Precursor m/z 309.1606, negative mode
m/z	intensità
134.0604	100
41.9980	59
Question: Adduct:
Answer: [M-H]-
Question: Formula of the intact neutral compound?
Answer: C19H22N2O2
Question: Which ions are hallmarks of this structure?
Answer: 41.9980 = cyanate
Question: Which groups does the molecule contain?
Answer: amide; benzene ring
Question: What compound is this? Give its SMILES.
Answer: Cc1cccc(C(=O)NCC(C)NC(=O)c2cccc(C)c2)c1
Question: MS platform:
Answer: Orbitrap ID-X
Question: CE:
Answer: NCE 45%
